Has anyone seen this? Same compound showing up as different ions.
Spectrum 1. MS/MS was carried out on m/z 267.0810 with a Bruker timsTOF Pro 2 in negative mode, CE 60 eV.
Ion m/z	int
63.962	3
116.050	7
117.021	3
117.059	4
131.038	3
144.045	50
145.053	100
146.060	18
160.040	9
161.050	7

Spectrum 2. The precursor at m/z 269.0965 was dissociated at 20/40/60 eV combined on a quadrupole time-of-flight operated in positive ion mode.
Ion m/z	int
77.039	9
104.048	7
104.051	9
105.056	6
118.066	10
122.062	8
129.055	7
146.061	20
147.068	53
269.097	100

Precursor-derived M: 268.0883 from 267.0810 as [M-H]-, 268.0892 from 269.0965 as [M+H]+.
FORMULA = C12H16N2O3S
FRAGMENTS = from the [M+H]+ precursor, 147.068 C9H9NO+; 146.061 C9H8NO+; 118.066 C8H8N+; 104.048 C7H6N+; 77.039 C6H5+
SMILES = CCCNS(=O)(=O)c1ccc2c(c1)CCC(=O)N2
NAME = 2-oxo-N-propyl-1,2,3,4-tetrahydroquinoline-6-sulfonamide
